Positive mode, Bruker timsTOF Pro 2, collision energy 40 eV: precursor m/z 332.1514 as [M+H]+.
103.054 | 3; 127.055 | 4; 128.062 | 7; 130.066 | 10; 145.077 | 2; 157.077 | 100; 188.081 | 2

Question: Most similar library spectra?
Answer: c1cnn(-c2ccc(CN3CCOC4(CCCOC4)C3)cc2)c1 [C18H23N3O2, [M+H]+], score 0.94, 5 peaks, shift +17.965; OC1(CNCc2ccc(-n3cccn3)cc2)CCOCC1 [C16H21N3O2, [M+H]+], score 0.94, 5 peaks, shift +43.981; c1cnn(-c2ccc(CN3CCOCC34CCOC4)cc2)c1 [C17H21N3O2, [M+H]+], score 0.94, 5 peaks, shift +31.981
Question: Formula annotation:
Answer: C19H17N5O
Question: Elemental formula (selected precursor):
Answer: C19H18N5O+
Question: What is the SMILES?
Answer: c1cc(CNc2ccc(C(=O)NCC#C)cn2)ccc1-n1cccn1
